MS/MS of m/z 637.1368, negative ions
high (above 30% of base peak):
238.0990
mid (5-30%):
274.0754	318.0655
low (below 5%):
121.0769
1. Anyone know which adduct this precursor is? [2M-H]-
2. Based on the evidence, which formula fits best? C15H14ClN3O3
3. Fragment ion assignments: 318.0655 C15H13ClN3O3-; 274.0754 C14H13ClN3O-; 238.0990 C14H12N3O-
4. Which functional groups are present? carboxylic acid; amide; benzene ring; pyrazole; aryl chloride
5. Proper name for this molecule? 3-chloro-5-(4,5,6,7-tetrahydro-1H-indazole-3-amido)benzoic acid
6. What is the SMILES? O=C(O)c1cc(Cl)cc(NC(=O)c2n[nH]c3c2CCCC3)c1
7. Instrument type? Bruker timsTOF Pro 2
8. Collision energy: 60 eV
9. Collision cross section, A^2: 253.4
